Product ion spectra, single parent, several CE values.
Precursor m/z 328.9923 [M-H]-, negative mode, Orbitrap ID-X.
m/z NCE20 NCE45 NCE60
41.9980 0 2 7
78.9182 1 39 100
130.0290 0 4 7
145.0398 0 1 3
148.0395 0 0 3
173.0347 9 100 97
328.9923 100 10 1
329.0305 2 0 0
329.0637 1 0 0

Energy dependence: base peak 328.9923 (C15H10BrN2O2-) at low CE -> 78.9182 (Br-) at high CE.
Fragments	173.0347 C9H5N2O2-, 78.9182 Br-
Formula	C15H11BrN2O2
Smiles	c1cc(Br)ccc1C(=O)Nc1ccc2c(c1)CC(=O)N2
